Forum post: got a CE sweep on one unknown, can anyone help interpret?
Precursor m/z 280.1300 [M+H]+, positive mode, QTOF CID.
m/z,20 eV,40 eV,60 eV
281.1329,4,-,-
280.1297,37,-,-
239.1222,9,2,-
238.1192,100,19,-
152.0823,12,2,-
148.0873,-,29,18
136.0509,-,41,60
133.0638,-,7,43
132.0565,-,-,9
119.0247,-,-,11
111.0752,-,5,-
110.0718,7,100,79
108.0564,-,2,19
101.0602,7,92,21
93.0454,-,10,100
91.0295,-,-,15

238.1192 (C11H16N3O3+) is most intense at low collision energy but is overtaken by 93.0454 (C5H5N2+) at high collision energy.
Question: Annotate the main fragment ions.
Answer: 238.1192 C11H16N3O3+, 152.0823 C7H10N3O+, 148.0873 C8H10N3+, 136.0509 C6H6N3O+, 119.0247 C6H3N2O+, 110.0718 C5H8N3+, 108.0564 C5H6N3+, 101.0602 C5H9O2+
Question: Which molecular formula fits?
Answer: C13H17N3O4
Question: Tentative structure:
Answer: CC(=O)Nc1ncccc1NC(=O)C1OCCOC1C
